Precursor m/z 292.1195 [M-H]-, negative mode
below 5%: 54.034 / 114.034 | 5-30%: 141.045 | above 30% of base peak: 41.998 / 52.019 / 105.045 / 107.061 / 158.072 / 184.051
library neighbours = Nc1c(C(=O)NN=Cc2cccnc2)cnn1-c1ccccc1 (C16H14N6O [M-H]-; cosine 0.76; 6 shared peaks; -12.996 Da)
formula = C16H15N5O
smiles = O=C(Nc1cccc(-c2ccn[nH]2)c1)c1n[nH]c2c1CCC2
instrument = Orbitrap ID-X
collision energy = NCE 60%
